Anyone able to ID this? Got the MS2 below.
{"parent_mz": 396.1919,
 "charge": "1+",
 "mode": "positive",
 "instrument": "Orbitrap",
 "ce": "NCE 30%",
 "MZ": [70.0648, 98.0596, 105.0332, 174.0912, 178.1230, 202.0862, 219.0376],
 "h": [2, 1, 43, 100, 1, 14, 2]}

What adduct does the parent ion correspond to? [M+H]+
What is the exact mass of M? 395.1845
Molecular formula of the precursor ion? C22H26N3O4+
Exercise: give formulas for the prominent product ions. 202.0862 C12H12NO2+; 174.0912 C11H12NO+; 105.0332 C7H5O+
Which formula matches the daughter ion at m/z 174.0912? C11H12NO+
The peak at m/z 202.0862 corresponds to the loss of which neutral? C10H14N2O2
Which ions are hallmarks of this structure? 105.0332 = benzoyl, 70.0648 = pyrrolinium (proline/pyrrolidine immonium)
So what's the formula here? C22H25N3O4
Determine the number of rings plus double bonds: 12
Notes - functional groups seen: amide; benzene ring; piperidine; pyrrolidine; furan
Report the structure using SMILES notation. c1cccc(C(=O)N2CCCC2C(=O)NC2CCN(C(=O)c3ccoc3)CC2)c1
